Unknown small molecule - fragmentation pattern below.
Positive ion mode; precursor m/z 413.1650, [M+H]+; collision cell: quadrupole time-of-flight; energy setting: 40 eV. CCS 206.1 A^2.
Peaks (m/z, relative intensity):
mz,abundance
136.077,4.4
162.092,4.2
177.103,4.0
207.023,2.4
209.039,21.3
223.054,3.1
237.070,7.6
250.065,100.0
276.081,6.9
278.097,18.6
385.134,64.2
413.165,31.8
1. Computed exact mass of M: 412.1569
2. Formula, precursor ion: C21H25N4O3S+
3. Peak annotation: 385.134 C19H21N4O3S+; 162.092 C10H12NO+; 136.077 C8H10NO+
4. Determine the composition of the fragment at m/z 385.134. C19H21N4O3S+
5. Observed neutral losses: C2H4 (ethylene) to 385.134
6. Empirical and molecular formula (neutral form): C21H24N4O3S
7. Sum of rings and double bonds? 12
8. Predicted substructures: ester; phenol; aniline nitrogen; benzene ring; piperazine; thiophene; pyrimidine
9. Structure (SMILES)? CCOC(=O)c1sc2nc(C)nc(N3CCN(c4ccc(O)cc4)CC3)c2c1C
10. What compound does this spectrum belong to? ethyl 4-[4-(4-hydroxyphenyl)piperazin-1-yl]-2,5-dimethylthieno[2,3-d]pyrimidine-6-carboxylate
